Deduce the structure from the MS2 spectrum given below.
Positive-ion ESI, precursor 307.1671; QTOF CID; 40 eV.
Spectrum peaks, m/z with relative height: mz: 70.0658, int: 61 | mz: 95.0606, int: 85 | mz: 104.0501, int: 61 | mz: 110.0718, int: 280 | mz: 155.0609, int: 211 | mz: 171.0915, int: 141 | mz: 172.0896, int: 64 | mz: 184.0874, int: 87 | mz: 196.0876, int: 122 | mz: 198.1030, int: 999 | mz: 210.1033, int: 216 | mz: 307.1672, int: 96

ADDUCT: [M+H]+
FORMULA: C17H18N6
SMILES: CCc1nnc2n1CCN(c1ccnc(-c3ccccc3)n1)C2
